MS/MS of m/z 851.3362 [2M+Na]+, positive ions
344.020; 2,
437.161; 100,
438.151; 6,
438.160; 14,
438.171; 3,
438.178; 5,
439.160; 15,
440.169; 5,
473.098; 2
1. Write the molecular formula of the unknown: C21H26N4O3S
2. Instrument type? Bruker timsTOF Pro 2
3. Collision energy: 60 eV
4. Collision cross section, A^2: 285.4
